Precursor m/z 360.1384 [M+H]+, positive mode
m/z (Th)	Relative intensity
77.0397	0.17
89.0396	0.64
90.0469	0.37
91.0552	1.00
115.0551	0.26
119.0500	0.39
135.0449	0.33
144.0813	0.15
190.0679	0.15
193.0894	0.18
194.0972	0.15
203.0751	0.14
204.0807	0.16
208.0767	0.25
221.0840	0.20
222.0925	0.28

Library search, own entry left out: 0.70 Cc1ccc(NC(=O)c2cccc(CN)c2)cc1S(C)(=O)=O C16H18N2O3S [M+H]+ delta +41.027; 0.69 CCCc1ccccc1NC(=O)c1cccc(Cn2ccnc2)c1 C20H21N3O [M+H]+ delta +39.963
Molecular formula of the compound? C18H21N3O3S
Are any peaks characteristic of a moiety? 91.0552 = benzyl/tropylium, 77.0397 = phenyl
2D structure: Cc1ccc(NC(=O)c2cccc(CN)c2)cc1S(=O)(=O)NC1CC1
Structure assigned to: 3-(aminomethyl)-N-[3-(cyclopropylsulfamoyl)-4-methylphenyl]benzamide
Instrument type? Bruker timsTOF Pro 2
CE: 60 eV
Collision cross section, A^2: 181.7
